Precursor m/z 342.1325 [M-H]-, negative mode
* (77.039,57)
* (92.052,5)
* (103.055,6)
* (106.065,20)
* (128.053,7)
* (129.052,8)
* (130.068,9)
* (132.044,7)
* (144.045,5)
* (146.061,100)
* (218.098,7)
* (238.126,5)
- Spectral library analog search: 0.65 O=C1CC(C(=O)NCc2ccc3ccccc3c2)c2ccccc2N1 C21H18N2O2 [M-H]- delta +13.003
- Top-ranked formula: C17H20F3NO3
- Can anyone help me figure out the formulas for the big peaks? 146.061 C9H8NO-; 129.052 C7H7F2-; 106.065 C7H8N-; 103.055 C8H7-; 77.039 C6H5-
- Enter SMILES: O=C(CCc1ccc(C(=O)O)cc1)NC1CCCCC1C(F)(F)F
- Instrument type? Bruker timsTOF Pro 2
- Energy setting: 60 eV
- CCS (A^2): 178.7
